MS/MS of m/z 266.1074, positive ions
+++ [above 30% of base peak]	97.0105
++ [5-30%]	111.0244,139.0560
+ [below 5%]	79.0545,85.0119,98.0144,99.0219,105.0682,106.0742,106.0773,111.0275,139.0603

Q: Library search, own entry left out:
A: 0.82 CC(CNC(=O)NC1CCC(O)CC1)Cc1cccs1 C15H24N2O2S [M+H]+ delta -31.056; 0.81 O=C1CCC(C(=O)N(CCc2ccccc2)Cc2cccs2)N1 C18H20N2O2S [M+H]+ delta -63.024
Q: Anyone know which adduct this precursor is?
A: [M+H]+
Q: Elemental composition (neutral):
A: C11H15N5OS
Q: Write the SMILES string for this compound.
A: CC(C)C(NC(=O)Cn1cnnn1)c1cccs1
Q: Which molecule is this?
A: N-[2-methyl-1-(thiophen-2-yl)propyl]-2-(1H-1,2,3,4-tetrazol-1-yl)acetamide
Q: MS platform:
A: Bruker timsTOF Pro 2
Q: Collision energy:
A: 40 eV
Q: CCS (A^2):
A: 166.4
